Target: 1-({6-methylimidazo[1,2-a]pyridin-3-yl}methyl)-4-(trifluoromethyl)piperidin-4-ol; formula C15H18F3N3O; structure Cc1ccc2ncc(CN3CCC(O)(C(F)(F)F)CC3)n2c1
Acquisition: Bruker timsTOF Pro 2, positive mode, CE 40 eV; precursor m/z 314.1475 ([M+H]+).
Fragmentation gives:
mass <- c(314.1487, 182.0793, 164.0683, 152.0685, 147.0913, 146.0843, 133.0765, 132.0626, 92.0501)
intensity <- c(0.065, 0.884, 0.022, 0.056, 0.038, 0.037, 1.000, 0.051, 0.021)
assignment <- c("C15H19F3N3O+", "C7H11F3NO+", "C7H9F3N+", "C6H9F3N+", "C9H11N2+", "C9H10N2+", "C8H9N2+", "C6H8F2N+", NA)
Ion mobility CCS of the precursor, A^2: 169.3
